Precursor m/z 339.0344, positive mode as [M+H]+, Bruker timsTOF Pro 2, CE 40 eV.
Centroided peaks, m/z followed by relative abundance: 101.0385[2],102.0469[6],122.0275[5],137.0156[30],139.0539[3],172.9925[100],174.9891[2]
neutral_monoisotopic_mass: 338.0259
Annotated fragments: 172.9925 C8H7Cl2+, 139.0539 C3H11N2O2S+, 137.0156 C8H6Cl+, 122.0275 C3H8NO2S+, 102.0469 C8H6+
Anyone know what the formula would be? C12H16Cl2N2O3S
Substructures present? amide; sulfonamide; benzene ring; aryl chloride
Putative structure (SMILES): CC(C(=O)NCCNS(C)(=O)=O)c1c(Cl)cccc1Cl
